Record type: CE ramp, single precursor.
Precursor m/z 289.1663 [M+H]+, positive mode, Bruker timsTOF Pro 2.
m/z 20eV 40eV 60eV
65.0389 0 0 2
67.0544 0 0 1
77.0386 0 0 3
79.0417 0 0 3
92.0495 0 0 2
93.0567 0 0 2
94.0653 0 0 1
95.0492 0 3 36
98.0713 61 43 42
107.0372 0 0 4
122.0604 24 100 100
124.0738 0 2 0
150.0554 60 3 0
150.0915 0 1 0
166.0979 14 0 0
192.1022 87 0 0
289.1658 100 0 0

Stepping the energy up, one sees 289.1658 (C15H21N4O2+) lose its lead to 122.0604 (C7H8NO+).
Fragment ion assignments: 192.1022 C11H14NO2+, 166.0979 C8H12N3O+, 150.0554 C8H8NO2+, 122.0604 C7H8NO+, 98.0713 C4H8N3+, 95.0492 C6H7O+. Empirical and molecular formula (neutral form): C15H20N4O2. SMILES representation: COc1ccc(NC(=O)CC(C)n2nc(C)nc2C)cc1.
